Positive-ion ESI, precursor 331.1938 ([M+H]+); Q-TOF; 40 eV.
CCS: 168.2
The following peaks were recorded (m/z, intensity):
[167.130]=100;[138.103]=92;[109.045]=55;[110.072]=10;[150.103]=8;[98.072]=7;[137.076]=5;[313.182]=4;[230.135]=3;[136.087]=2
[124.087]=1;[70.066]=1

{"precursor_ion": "C18H24FN4O+", "formula": "C18H23FN4O", "groups": "amide, benzene ring, piperidine, aryl fluoride", "smiles": "C(C)(Cc1cccc(F)c1)C(=O)N1CCCC(c2nncn2C)C1"}
